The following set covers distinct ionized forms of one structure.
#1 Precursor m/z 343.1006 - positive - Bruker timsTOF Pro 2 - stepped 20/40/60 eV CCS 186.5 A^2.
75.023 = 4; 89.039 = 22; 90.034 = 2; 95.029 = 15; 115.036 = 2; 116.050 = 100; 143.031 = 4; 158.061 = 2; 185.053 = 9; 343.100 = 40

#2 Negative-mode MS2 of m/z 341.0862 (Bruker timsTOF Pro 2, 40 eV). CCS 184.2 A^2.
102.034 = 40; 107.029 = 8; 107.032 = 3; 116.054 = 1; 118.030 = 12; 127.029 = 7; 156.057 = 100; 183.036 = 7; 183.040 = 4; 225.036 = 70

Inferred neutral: 342.0933 from 343.1006 as [M+H]+; 342.0935 from 341.0862 as [M-H]-
1. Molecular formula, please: C17H12F2N4O2
2. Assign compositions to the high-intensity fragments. from the [M+H]+ precursor, 185.053 C8H7F2N2O+, 143.031 C7H5F2O+, 116.050 C8H6N+, 95.029 C6H4F+, 89.039 C7H5+
3. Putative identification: 3-[({5-[3-(difluoromethoxy)phenyl]-1,3,4-oxadiazol-2-yl}amino)methyl]benzonitrile
4. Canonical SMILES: N#Cc1cccc(CNc2nnc(-c3cccc(OC(F)F)c3)o2)c1
